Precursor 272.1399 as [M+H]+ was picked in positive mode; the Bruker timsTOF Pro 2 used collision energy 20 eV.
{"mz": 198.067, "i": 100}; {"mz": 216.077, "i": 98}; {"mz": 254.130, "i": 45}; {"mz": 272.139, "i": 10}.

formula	C15H17N3O2
rdbe	9
smiles	CC(C)(C)c1ccc(O)c(NC(=O)c2cnccn2)c1
name	N-(5-tert-butyl-2-hydroxyphenyl)pyrazine-2-carboxamide
